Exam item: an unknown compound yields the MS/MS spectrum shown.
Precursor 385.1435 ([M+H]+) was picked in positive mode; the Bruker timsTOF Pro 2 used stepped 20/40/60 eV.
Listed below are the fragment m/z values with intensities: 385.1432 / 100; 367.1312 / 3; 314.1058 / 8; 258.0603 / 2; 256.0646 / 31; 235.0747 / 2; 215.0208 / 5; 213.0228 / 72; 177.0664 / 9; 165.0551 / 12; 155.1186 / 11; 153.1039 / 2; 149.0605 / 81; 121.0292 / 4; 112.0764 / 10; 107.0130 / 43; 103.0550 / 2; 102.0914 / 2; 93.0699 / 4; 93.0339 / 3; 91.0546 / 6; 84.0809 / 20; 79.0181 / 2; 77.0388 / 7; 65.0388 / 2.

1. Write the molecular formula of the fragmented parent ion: C17H25N2O6S+
2. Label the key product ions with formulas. 256.0646 C11H14NO4S+, 213.0228 C9H9O4S+, 155.1186 C8H15N2O+, 149.0605 C9H9O2+, 112.0764 C6H10NO+, 107.0130 C6H3O2+, 84.0809 C5H10N+, 77.0388 C6H5+
3. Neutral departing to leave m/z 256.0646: C6H11NO2
4. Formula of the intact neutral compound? C17H24N2O6S
5. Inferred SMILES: CN(CC(=O)N1CCCC1CO)S(=O)(=O)c1ccc2c(c1)OCCCO2
